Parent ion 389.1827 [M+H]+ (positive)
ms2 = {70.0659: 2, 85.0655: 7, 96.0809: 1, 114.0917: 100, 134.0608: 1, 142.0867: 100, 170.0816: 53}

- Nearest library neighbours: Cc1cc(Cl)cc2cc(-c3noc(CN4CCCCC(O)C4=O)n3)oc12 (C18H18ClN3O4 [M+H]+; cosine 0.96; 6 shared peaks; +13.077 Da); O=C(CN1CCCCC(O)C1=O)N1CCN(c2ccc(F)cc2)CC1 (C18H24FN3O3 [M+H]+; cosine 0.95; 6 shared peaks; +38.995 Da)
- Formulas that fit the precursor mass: C15H31F2N2O3PS (-1.8 ppm), C19H24N4O5 (+1.9 ppm), C14H22F2N8O3 (-7.4 ppm), C16H26ClFN6O2 (-9.2 ppm), C21H26FN2O2P (+9.9 ppm); 100 CHNOPSFCl formulas within 10 ppm
- Empirical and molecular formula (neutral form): C19H24N4O5
- Peak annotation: 170.0816 C8H12NO3+; 142.0867 C7H12NO2+; 114.0917 C6H12NO+; 85.0655 C5H9O+
- Canonical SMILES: C(C(=O)NC(C)c1nc(-c2ccccc2OC)no1)N1CCCCC(O)C1=O
- MS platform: Bruker timsTOF Pro 2
- Collision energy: 40 eV
- CCS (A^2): 182.9
